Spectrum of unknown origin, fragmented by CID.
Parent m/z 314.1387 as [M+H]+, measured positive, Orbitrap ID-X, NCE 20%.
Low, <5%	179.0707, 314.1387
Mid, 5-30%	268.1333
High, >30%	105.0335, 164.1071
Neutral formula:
C18H19NO4
Proposed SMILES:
COc1ccccc1CC(C(=O)O)N(C)C(=O)c1ccccc1
